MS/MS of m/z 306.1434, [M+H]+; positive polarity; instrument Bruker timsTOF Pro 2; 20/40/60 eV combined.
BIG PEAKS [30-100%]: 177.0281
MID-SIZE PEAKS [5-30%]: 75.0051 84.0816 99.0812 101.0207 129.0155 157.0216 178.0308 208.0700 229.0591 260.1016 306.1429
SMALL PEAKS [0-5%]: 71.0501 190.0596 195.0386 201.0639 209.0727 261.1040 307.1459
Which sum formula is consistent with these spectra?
C13H18F3N3O2
Rings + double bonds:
5
What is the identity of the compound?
N-(3-ethoxycyclobutyl)-N,4-dimethyl-3-(trifluoromethyl)-1H-pyrazole-5-carboxamide
Translate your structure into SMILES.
Cc1c(C(F)(F)F)n[nH]c1C(=O)N(C)C1CC(OCC)C1
